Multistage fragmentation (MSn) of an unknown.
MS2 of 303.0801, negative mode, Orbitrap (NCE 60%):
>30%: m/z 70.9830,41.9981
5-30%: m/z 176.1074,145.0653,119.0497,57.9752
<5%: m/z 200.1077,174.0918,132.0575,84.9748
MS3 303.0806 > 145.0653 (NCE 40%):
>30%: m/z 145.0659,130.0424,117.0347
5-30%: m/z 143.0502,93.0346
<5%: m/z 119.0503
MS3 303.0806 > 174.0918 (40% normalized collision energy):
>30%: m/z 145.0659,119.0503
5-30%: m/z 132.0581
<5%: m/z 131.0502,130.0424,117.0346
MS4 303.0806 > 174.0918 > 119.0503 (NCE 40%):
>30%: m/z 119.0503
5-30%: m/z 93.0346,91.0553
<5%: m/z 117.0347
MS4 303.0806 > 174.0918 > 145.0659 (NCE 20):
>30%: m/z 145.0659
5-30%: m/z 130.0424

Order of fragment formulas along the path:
C15H15N2O3S- -(C5H6N2O2S)-> C10H9O-
C15H15N2O3S- -(C4H3NO2S)-> C11H12NO- -(C3H5N)-> C8H7O-
C15H15N2O3S- -(C4H3NO2S)-> C11H12NO- -(CH3N)-> C10H9O-
1. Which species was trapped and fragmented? [M-H]-
2. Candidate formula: C15H16N2O3S
3. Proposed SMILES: c1(O)ccc(C2CCN(C(=O)c3csc(=O)[nH]3)CC2)cc1
